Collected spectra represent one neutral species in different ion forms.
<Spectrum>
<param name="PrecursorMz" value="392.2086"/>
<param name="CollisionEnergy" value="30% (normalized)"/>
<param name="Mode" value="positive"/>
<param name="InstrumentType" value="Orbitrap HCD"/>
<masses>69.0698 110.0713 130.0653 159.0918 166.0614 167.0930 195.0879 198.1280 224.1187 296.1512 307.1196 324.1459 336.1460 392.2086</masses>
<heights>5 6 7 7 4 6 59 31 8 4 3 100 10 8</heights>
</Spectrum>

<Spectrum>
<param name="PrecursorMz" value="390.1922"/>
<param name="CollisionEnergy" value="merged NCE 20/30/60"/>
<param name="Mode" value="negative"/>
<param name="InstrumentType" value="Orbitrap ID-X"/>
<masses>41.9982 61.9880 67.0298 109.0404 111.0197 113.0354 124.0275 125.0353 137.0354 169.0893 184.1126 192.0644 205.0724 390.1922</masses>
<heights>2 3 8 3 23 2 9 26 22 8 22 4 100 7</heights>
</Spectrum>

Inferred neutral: 391.2013 from 392.2086 as [M+H]+, 391.1995 from 390.1922 as [M-H]-
- Based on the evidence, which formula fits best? C22H25N5O2
- Can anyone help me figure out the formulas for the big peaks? from the [M+H]+ precursor, 324.1459 C17H18N5O2+; 224.1187 C14H14N3+; 198.1280 C14H16N+; 195.0879 C8H11N4O2+; 130.0653 C9H8N+
- Which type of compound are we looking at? Indoles and derivatives / Pyrroloindoles
- Structure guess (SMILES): C=CC(C)(C)C12CC3C(=O)NC(Cc4cnc[nH]4)C(=O)N3C1Nc1ccccc12
- Name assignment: 3,12-Dihydroroquefortine
- Occurs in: Penicillium roqueforti, Penicillium hirsutum
